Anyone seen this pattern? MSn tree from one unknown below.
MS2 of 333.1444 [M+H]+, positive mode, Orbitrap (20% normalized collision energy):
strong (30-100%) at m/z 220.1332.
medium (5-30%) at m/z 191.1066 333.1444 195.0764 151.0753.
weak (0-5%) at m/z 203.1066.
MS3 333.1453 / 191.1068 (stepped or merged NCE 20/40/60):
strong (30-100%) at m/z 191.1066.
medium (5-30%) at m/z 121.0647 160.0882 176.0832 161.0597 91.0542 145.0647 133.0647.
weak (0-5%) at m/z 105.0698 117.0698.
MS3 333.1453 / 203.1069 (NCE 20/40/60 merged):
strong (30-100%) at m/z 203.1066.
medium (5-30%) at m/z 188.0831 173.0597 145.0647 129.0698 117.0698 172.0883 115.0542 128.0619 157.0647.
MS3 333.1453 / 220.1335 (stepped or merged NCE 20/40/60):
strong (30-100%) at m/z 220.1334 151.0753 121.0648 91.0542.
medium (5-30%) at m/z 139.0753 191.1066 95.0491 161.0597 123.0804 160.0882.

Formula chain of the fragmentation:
C17H21N2O5+, minus C5H6N2O3 gives C12H15O2+
C17H21N2O5+, minus C4H6N2O3 gives C13H15O2+
C17H21N2O5+, minus C4H3NO3 gives C13H18NO2+
Question: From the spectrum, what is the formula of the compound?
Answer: C17H20N2O5
Question: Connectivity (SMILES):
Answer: COc1ccc(OC)c(C2CCCN2Cc2nc(C(=O)O)co2)c1
